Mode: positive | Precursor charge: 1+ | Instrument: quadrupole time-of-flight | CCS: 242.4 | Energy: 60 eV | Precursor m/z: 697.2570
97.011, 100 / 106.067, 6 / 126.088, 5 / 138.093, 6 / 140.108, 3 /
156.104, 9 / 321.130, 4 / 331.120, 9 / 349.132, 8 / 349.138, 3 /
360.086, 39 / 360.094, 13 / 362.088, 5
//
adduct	[2M+H]+
formula	C16H20N4O3S
precursor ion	C32H41N8O6S2+
fragments	126.088 C5H10N4+; 106.067 C7H8N+; 97.011 C5H5S+
smiles	O=C(O)CCC1CCCN(C(=O)c2cn(Cc3cccs3)nn2)C1
